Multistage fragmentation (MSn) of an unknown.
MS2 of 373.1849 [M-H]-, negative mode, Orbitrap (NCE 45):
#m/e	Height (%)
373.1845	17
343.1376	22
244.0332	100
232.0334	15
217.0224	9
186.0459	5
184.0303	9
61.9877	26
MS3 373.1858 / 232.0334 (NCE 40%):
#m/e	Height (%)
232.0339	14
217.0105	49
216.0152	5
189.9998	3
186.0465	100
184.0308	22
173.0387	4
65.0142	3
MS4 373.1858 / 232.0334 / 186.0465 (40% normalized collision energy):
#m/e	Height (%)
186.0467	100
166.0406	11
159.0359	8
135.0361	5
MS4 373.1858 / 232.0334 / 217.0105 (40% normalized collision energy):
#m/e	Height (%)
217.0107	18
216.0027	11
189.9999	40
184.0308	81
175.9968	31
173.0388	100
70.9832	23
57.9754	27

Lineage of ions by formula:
C20H26FN4S-, minus C9H19N gives C11H7FN3S-, minus CH2S gives C10H5FN3-
C20H26FN4S-, minus C9H19N gives C11H7FN3S-, minus CH3 gives C10H4FN3S-
Formula:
C20H27FN4S
Structure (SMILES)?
CCN(CC)CCCC(C)Nc1c(C#N)c(SC)nc2ccc(F)cc12
